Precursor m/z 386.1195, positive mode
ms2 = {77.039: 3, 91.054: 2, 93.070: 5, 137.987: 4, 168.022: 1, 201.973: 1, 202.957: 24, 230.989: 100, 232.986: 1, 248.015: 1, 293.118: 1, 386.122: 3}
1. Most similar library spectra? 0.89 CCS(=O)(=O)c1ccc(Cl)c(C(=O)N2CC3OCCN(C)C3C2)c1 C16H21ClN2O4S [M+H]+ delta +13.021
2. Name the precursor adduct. [M+H]+
3. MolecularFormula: C18H24ClNO4S
4. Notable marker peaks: 77.039 = phenyl
5. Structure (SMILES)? CCOC1CC2(CCN(C(=O)c3cc(S(=O)(=O)CC)ccc3Cl)C2)C1
6. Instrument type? Bruker timsTOF Pro 2
7. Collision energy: 40 eV
8. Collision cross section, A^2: 196.1
